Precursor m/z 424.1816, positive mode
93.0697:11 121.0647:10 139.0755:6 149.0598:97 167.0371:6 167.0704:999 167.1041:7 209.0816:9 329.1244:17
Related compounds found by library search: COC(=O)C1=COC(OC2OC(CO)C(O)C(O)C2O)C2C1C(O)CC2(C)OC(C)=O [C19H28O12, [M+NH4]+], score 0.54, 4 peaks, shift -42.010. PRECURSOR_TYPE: [M+NH4]+. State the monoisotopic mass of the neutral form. 406.1475. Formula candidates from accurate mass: C20H29Cl2FO3 (0.0 ppm), C17H26O11 (+0.6 ppm), C22H28ClO3P (+3.2 ppm); 79 CHNOPSFCl formulas within 5 ppm. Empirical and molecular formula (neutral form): C17H26O11. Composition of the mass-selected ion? C17H30NO11+. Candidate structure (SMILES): CC(=O)OC1(C)CC(O)C2(O)C=COC(OC3OC(CO)C(O)C(O)C3O)C12. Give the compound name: 8-O-Acetylharpagide. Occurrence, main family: Lamiaceae. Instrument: Orbitrap ID-X. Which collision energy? NCE 20.
